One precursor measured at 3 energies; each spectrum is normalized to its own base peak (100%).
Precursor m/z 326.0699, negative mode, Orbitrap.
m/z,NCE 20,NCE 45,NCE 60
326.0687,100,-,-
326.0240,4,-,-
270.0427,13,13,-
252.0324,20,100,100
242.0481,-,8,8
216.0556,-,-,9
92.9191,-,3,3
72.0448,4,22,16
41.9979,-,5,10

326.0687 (C17H13ClN3O2-) rules the low-energy spectrum, and 252.0324 (C14H7ClN3-) rules the high-energy one.
Question: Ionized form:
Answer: [M-H]-
Question: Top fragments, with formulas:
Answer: 270.0427 C14H9ClN3O-; 252.0324 C14H7ClN3-
Question: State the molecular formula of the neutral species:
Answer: C17H14ClN3O2
Question: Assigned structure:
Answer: CCC(=O)Nc1ccccc1-c1nc2cc(Cl)ccc2[nH]c1=O
